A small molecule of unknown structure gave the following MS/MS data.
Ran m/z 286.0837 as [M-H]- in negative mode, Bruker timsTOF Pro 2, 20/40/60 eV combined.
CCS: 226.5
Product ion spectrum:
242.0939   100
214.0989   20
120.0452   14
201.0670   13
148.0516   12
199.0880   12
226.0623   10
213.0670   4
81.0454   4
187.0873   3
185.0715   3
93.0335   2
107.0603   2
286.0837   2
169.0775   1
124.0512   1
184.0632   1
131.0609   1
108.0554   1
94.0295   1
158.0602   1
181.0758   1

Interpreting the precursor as [M-H]- gives M = 286.0837 + 1.0073, i.e. 287.0910 Da.
35 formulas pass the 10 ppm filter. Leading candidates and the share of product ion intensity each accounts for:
C14H13N3O4 +1.3 ppm, 92%
C10H17F3NO3P +4.0 ppm, 80%
C9H14ClN7O2 +4.3 ppm, 75%
Selected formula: C14H13N3O4 (error +1.3 ppm, RDBE 10).
Which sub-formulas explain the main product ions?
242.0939 C13H12N3O2-, loss of carbon dioxide (CO2)
226.0623 C12H8N3O2-, loss of C2H4O2
214.0989 C12H12N3O-, loss of C2O3
213.0670 C12H9N2O2-, loss of C2H3NO2
148.0516 C7H6N3O-, loss of C7H6O3
120.0452 C7H6NO-, loss of C7H6N2O3
81.0454 C4H5N2-, loss of C10H7NO4
Identity: 5-(6-methylpyridazine-3-carbonyl)-4H,5H,6H,7H-furo[3,2-c]pyridine-4-carboxylic acid, C14H13N3O4, structure O=C(O)C1c2ccoc2CCN1C(=O)c1ccc(C)nn1.
A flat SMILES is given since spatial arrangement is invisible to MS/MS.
